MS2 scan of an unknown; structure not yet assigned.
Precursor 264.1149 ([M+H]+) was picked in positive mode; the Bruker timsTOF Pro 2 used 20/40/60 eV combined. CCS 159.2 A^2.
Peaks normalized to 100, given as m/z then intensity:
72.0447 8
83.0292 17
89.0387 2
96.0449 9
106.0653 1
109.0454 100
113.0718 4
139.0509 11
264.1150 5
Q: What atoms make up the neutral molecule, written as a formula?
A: C13H14FN3O2
Q: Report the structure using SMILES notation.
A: n1oc(CNC(=O)NCc2ccc(F)cc2)cc1C
